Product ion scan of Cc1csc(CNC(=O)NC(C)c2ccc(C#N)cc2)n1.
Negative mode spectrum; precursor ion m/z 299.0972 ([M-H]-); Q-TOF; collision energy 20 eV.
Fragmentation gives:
98.007[673]
102.035[312]
125.016[23]
153.012[627]
153.046[53]
156.032[128]
171.056[1000]
200.082[187]
212.081[37]
299.098[338]
Ion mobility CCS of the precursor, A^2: 175.6
